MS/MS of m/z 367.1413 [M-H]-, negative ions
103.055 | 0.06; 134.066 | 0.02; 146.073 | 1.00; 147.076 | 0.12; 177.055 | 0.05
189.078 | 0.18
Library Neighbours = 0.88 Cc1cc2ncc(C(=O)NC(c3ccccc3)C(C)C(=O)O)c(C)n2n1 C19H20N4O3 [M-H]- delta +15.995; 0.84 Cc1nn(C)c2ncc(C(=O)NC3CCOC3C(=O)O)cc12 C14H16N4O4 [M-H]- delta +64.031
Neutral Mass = 368.1485
Formula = C19H20N4O4
Precursor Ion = C19H19N4O4-
Rdbe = 12
Groups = carboxylic acid, amide, methoxy, benzene ring, pyrazole, pyrimidine
Smiles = COc1cccc(C(CC(=O)O)NC(=O)c2cnc3cc(C)nn3c2C)c1
Name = 3-({2,7-dimethylpyrazolo[1,5-a]pyrimidin-6-yl}formamido)-3-(3-methoxyphenyl)propanoic acid
Instrument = Bruker timsTOF Pro 2
Collision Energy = 40 eV
Ccs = 205.6
